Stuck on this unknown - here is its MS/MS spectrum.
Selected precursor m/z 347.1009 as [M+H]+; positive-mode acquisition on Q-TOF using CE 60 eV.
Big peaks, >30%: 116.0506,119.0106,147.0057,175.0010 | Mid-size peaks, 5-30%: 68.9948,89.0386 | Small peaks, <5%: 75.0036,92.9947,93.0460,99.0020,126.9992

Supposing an [M+H]+ ion, M works out to 347.1009 - 1.0073 = 346.0936 Da.
Formula: C18H13F3N2O2, +2.1 ppm, RDBE 12 (one of 102 candidates at 10 ppm).
My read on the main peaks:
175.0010 C7H2F3O2+, loss of C11H12N2
147.0057 C6H2F3O+, loss of C12H12N2O
119.0106 C5H2F3+, loss of C13H12N2O2
89.0386 C7H5+, loss of C11H9F3N2O2
Structural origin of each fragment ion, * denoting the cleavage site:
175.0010 *C(=O)c1cc(F)c(F)c(O)c1F
147.0057 *c1cc(F)c(F)c(O)c1F
89.0386 *Cc1ccc(*)cc1
Record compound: N-[(4-cyanophenyl)methyl]-N-cyclopropyl-2,4,5-trifluoro-3-hydroxybenzamide [C18H13F3N2O2] N#Cc1ccc(CN(C(=O)c2cc(F)c(F)c(O)c2F)C2CC2)cc1
